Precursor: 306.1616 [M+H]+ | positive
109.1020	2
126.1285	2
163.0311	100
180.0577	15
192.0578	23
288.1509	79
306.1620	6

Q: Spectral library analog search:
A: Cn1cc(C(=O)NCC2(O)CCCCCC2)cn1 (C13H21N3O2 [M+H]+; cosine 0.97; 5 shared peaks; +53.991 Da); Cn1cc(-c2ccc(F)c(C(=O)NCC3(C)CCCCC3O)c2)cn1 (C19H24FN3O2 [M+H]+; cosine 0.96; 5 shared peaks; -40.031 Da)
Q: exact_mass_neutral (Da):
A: 305.1540
Q: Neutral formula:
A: C16H20FN3O2
Q: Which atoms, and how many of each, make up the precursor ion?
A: C16H21FN3O2+
Q: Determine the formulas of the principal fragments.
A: 288.1509 C16H19FN3O+; 192.0578 C9H7FN3O+; 163.0311 C8H4FN2O+
Q: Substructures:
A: amide; alcohol; benzene ring; imidazole; aryl fluoride
Q: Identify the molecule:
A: rac-4-fluoro-N-{2-[(1R,2R)-2-hydroxycyclohexyl]ethyl}-1H-1,3-benzodiazole-5-carboxamide
Q: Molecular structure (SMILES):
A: O=C(NCCC1CCCCC1O)c1ccc2[nH]cnc2c1F
Q: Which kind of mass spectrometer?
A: Bruker timsTOF Pro 2
Q: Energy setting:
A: 20 eV
Q: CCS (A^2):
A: 172.9
